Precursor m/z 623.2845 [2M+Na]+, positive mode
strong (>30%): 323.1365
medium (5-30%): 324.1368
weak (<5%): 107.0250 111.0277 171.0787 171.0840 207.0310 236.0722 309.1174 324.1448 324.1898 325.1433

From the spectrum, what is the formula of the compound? C17H20N2O3
Which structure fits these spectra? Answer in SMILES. COc1ccc2ccccc2c1CNC(=O)N1CCOCC1
Instrument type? Bruker timsTOF Pro 2
CE: 60 eV
CCS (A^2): 236.7
